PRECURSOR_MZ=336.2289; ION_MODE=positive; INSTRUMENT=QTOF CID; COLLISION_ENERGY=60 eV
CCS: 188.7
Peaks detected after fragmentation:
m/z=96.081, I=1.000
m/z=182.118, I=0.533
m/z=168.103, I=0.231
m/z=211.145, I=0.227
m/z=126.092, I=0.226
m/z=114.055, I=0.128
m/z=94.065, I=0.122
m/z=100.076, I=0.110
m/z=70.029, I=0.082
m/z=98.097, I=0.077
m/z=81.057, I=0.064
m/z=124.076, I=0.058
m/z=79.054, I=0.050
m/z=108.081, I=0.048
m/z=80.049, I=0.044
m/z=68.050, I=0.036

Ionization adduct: [M+H]+. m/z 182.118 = C10H16NO2+. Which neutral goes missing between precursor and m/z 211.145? C7H11NO. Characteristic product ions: 100.076 = methylene-morpholinium. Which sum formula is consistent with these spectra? C18H29N3O3. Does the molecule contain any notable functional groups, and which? amide; tertiary amine; piperidine; morpholine. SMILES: CC(C)(C)c1cnc(CN2CCC(C(=O)N3CCOCC3)CC2)o1.
